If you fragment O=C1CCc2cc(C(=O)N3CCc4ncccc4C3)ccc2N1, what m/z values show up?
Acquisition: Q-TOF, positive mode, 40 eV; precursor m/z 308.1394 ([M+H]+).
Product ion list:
Peak m/z	RelativeIntensity	Annotation
91.0556	2	C7H7+
106.0659	6	C7H8N+
118.0660	11	C8H8N+
135.0447	2
135.0922	2	C8H11N2+
146.0609	10	C9H8NO+
174.0557	100	C10H8NO2+
308.1401	3	C18H18N3O2+
CCS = 181.9
